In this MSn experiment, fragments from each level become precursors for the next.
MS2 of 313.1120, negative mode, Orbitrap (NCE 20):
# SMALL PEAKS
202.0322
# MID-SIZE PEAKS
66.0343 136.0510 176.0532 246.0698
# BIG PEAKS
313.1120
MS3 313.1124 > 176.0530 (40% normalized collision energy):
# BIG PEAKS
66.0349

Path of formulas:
C16H17N4OS- -(C6H7N3O)-> C10H10NS-
- So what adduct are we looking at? [M-H]-
- Identify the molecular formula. C16H18N4OS
- Top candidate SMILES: Cc1n[nH]c(C)c1NC(=O)CC(c1ccsc1)n1cccc1
- Identify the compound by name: EiM08-39301
